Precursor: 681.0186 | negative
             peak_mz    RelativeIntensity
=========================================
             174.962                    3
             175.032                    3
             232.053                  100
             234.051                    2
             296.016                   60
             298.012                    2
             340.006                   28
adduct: [2M-H]-
neutral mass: 341.0125
formula: C14H12ClNO5S
smiles: CN(c1cccc(O)c1)S(=O)(=O)c1ccc(C(=O)O)c(Cl)c1
instrument: Bruker timsTOF Pro 2
collision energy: 40 eV
ccs: 229.2
